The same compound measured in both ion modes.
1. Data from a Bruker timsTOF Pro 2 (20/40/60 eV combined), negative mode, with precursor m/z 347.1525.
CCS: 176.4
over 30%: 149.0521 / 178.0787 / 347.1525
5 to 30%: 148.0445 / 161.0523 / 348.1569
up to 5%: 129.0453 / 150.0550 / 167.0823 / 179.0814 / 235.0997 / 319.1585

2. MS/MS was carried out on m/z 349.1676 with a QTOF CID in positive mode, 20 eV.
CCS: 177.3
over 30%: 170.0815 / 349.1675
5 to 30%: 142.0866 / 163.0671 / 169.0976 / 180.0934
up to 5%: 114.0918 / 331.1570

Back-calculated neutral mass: 348.1598 from 347.1525 as [M-H]-; 348.1603 from 349.1676 as [M+H]+.
Question: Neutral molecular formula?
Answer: C17H21FN4O3
Question: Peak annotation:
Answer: from the [M-H]- precursor, 319.1585 C16H20FN4O2-, 178.0787 C9H9FN3-, 161.0523 C9H6FN2-, 149.0521 C8H6FN2-, 148.0445 C8H5FN2-
Question: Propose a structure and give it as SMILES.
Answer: O=C(CN1CCCCC(O)C1=O)NCCc1nc2cc(F)ccc2[nH]1
